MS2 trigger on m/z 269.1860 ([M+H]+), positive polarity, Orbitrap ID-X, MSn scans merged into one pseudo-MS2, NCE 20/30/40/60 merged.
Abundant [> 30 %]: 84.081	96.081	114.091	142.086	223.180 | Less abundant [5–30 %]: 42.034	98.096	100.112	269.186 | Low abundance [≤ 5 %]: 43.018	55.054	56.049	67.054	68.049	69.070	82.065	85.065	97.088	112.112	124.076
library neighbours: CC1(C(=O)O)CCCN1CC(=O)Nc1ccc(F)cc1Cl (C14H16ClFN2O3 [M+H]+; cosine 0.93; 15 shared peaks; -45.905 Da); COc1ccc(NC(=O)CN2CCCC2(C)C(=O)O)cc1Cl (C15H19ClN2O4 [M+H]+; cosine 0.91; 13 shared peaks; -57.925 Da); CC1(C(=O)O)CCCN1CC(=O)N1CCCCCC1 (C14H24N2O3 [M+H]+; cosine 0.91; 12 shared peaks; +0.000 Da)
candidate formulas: C14H24N2O3 (+0.1 ppm), C12H26F2N2S (+0.9 ppm), C9H25ClN6O (+3.3 ppm); 6 CHNOPSFCl formulas within 5 ppm
formula: C14H24N2O3
name: 2-methyl-1-[2-(4-methylpiperidin-1-yl)-2-oxoethyl]pyrrolidine-2-carboxylic acid
smiles: CC1CCN(C(=O)CN2CCCC2(C)C(=O)O)CC1
